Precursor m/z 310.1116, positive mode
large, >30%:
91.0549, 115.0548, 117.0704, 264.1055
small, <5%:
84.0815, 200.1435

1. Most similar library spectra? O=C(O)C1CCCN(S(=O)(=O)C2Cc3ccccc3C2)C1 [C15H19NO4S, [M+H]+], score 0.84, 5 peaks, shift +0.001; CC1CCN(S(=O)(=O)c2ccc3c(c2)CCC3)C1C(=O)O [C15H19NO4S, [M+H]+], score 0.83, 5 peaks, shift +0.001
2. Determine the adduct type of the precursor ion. [M+H]+
3. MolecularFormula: C15H19NO4S
4. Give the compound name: (2S,5S)-5-methyl-1-{[(1RS,2SR)-2-phenylcyclopropyl]sulfonyl}pyrrolidine-2-carboxylic acid
5. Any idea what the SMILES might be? c1cccc(C2CC2S(=O)(=O)N2C(C)CCC2C(=O)O)c1
6. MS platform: Bruker timsTOF Pro 2
7. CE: 20/40/60 eV combined
8. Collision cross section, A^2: 166.1
